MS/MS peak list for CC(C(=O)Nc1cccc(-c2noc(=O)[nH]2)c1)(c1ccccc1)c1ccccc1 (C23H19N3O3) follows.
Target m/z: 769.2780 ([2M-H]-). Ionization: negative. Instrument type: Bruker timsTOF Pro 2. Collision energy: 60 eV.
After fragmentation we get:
tall (above 30% of base peak): 384.1368 / 202.0261. medium (5-30%): 181.1024 / 175.0389. short (below 5%): 341.1284.
